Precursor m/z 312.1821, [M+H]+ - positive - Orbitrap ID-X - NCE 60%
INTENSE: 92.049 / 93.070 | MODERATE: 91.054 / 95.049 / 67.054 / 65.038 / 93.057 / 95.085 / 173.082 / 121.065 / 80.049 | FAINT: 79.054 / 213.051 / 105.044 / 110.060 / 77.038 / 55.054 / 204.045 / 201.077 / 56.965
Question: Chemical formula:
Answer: C17H21N5O
Question: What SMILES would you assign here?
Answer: NC1CC2CC(C(=O)Nc3cnn(Cc4cccnc4)c3)CC12
